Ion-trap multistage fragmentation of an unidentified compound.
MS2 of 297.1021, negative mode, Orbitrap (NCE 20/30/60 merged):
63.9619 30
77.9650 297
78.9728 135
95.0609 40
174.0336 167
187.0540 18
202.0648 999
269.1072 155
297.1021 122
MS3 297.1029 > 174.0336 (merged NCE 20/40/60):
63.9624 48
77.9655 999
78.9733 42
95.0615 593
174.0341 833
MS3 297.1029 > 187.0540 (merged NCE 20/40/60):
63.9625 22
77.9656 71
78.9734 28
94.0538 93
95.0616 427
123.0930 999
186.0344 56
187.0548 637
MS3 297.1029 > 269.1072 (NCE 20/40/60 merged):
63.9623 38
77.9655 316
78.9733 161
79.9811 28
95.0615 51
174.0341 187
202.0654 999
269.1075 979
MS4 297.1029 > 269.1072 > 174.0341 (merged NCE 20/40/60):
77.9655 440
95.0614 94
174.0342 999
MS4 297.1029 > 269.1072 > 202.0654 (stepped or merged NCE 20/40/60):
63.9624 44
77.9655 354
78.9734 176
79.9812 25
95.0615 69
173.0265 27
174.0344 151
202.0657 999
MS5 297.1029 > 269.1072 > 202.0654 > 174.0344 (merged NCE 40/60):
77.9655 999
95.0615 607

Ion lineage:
C12H17N4O3S- -(C7H9NO)-> C5H8N3O2S-
C12H17N4O3S- -(C5H6N2O)-> C7H11N2O2S-
C12H17N4O3S- -(CO)-> C11H17N4O2S- -(C6H9N)-> C5H8N3O2S-
C12H17N4O3S- -(CO)-> C11H17N4O2S- -(C4H5N)-> C7H12N3O2S- -(C2H4)-> C5H8N3O2S-
What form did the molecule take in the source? [M-H]-. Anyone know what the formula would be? C12H18N4O3S. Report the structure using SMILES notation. CCn1nc(C)c(S(=O)(=O)NCCc2cnoc2)c1C.
